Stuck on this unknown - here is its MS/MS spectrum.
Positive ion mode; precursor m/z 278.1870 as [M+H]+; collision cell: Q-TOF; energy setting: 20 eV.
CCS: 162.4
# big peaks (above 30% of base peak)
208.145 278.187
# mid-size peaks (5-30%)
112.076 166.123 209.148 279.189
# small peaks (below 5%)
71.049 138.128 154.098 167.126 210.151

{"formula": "C15H23N3O2", "smiles": "C1COC(c2noc(C3CCN(CC4CC4)CC3)n2)C1"}
